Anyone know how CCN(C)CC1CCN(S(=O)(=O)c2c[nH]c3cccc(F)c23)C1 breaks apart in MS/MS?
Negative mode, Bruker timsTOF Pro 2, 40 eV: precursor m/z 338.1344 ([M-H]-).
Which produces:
133.033 -- 1.00 = C5H9O2S-
149.028 -- 0.42
196.995 -- 0.33 = C8H4FNO2S-
338.133 -- 0.12 = C16H21FN3O2S-
113.027 -- 0.06 = C8H3N-
